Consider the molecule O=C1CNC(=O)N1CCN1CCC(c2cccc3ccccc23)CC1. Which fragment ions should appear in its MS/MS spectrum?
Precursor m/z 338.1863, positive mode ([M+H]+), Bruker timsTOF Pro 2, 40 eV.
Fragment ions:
mass/charge | Intensity [%] | Ion
---: | ---: | ---:
127.0510 | 100 | C5H7N2O2+
338.1869 | 46 | C20H24N3O2+
99.0561 | 44 | C4H7N2O+
210.1248 | 14 | C10H16N3O2+
212.1444 | 12 | C15H18N+
238.1595 | 11 | C17H20N+
84.0817 | 9 | C5H10N+
156.0781 | 9 | C6H10N3O2+
Ion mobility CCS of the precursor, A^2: 187.3
